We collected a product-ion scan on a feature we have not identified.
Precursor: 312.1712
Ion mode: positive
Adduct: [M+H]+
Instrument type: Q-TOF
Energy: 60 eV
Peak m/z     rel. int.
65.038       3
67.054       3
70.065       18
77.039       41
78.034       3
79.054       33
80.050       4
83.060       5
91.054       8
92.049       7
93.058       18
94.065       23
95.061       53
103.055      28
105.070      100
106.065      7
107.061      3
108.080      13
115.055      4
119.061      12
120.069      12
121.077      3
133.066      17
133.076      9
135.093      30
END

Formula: C18H21N3O2
Groups: amide; benzene ring; pyrrolidine; pyrazole
Smiles: Cn1cc(C2CCCN2C(=O)C2COc3ccccc3C2)cn1
